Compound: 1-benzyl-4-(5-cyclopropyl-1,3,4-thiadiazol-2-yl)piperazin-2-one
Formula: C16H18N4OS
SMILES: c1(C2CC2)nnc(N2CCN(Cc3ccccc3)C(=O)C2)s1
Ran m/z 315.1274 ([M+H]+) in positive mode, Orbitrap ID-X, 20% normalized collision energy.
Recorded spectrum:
strong (>30%): 91.054 315.127
weak (<5%): 134.096 223.064 287.133
